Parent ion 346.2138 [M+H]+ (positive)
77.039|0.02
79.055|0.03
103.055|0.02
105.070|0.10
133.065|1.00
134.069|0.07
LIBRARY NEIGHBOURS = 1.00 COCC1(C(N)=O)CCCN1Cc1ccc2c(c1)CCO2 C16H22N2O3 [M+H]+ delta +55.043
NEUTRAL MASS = 345.2052
FORMULA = C19H27N3O3
SMILES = CCc1ccc(C(=O)N2CCN(C(=O)NCC3CCCO3)CC2)cc1
INSTRUMENT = Bruker timsTOF Pro 2
COLLISION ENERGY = 40 eV
